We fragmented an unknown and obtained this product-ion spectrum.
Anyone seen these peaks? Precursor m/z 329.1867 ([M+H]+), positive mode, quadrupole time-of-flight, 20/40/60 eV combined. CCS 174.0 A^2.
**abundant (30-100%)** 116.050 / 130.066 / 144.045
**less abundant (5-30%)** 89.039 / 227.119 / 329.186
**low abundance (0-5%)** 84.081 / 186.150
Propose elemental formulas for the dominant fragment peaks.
227.119 C14H15N2O+; 144.045 C9H6NO+; 130.066 C9H8N+; 116.050 C8H6N+; 89.039 C7H5+
Determine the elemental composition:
C19H24N2O3
What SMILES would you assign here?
O=C(c1cccc2cc[nH]c12)N1CCC(OCC2CCCO2)CC1
